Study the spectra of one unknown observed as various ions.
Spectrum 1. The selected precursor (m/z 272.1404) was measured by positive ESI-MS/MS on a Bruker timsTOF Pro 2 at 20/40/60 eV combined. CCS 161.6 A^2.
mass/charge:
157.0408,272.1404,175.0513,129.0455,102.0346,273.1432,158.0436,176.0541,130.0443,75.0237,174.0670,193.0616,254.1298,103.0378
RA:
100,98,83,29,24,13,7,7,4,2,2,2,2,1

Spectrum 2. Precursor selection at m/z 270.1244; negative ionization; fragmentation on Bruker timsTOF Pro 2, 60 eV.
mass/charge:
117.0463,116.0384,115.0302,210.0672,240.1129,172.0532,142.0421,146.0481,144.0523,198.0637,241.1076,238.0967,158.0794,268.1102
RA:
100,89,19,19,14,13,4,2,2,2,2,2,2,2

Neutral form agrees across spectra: 271.1331 from 272.1404 as [M+H]+; 271.1317 from 270.1244 as [M-H]-.
FORMULA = C15H17N3O2
FRAGMENTS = from the [M+H]+ precursor, 175.0513 C9H7N2O2+, 157.0408 C9H5N2O+, 129.0455 C8H5N2+, 102.0346 C7H4N+
SMILES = OCc1nc2c(C(=O)N3CC4CCC3C4)cccc2[nH]1
